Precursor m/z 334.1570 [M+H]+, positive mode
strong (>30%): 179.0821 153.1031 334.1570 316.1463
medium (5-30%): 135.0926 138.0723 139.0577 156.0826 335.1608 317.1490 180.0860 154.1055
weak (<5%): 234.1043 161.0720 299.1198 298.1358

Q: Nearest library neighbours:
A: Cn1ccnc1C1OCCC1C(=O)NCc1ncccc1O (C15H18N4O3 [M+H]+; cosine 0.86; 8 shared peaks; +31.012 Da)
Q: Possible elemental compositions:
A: C10H20FN9OS (+0.5 ppm), C17H20FN3O3 (+2.6 ppm), C9H24FN5O5S (+4.5 ppm); 49 CHNOPSFCl formulas within 10 ppm
Q: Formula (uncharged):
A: C17H20FN3O3
Q: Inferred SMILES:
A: O=C(NCc1ccc(CO)c(F)c1)C1CCCOC1c1ccn[nH]1
Q: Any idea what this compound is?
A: (2R,3R)-N-{[3-fluoro-4-(hydroxymethyl)phenyl]methyl}-2-(1H-pyrazol-5-yl)oxane-3-carboxamide
Q: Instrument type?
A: Bruker timsTOF Pro 2
Q: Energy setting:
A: 20 eV
Q: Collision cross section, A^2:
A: 167.5
